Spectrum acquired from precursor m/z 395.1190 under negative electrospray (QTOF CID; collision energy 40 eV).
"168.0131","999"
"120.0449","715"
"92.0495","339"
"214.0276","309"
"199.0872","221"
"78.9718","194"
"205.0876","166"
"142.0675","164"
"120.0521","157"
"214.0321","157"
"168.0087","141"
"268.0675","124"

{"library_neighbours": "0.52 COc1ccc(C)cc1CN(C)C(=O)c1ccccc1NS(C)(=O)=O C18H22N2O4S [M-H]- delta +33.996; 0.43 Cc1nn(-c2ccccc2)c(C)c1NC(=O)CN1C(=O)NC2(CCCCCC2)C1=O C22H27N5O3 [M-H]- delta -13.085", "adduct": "[M-H]-", "neutral_mass": "396.1268", "formula": "C17H21FN4O4S", "smiles": "Cn1c(N2CCC(NS(=O)(=O)Cc3ccccc3F)C2)cc(=O)n(C)c1=O"}
